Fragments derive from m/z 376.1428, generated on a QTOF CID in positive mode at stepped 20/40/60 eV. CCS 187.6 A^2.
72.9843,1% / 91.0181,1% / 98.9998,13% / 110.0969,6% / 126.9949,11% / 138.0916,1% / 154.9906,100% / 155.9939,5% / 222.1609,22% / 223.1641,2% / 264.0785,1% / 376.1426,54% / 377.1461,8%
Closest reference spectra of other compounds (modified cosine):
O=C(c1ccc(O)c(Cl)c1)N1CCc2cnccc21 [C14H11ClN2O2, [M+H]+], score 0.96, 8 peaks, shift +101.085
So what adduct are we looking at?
[M+H]+
Neutral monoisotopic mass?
375.1350
Possible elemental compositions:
C14H25ClF3N3OS (-1.0 ppm), C19H22ClN3O3 (+1.5 ppm), C10H27ClN7O2PS (-4.8 ppm), C17H19ClFN7 (-5.1 ppm); 99 CHNOPSFCl formulas within 10 ppm
Give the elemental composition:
C19H22ClN3O3
Precursor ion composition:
C19H23ClN3O3+
Main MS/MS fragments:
222.1609 C12H20N3O+, 154.9906 C7H4ClO2+, 126.9949 C6H4ClO+, 110.0969 C7H12N+, 98.9998 C5H4Cl+
Give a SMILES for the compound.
CC(C)c1noc(C23CCCC2CN(C(=O)c2ccc(O)c(Cl)c2)C3)n1
